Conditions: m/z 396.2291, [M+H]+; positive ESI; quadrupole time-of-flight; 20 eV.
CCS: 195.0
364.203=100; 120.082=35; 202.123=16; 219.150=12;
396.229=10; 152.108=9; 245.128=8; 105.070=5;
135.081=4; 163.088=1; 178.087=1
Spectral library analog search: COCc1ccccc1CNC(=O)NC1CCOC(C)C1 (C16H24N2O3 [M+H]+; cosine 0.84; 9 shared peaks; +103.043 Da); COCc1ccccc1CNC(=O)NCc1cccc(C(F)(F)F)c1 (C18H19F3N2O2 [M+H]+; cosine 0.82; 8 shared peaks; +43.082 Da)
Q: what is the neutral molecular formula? C23H29N3O3
Which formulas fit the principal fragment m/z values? 364.203 C22H26N3O2+; 202.123 C13H16NO+; 120.082 C8H10N+
Which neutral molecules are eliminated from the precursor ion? CH4O (methanol) to 364.203
Which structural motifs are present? amide; methoxy; urea; benzene ring; piperidine
SMILES: C1CCCN(C(=O)c2ccc(CNC(=O)NCc3ccccc3COC)cc2)C1
